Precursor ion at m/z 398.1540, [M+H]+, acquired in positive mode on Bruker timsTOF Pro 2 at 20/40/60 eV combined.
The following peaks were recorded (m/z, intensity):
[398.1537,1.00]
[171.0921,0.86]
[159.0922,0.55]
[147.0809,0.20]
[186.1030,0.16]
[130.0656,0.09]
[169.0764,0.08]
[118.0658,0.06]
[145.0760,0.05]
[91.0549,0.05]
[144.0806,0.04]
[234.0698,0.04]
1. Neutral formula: C21H23N3O3S
2. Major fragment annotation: 171.0921 C11H11N2+, 159.0922 C10H11N2+, 147.0809 C10H11O+
3. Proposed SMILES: Cc1nn(-c2ccccc2)cc1CNS(=O)(=O)CCc1ccc2c(c1)CCO2
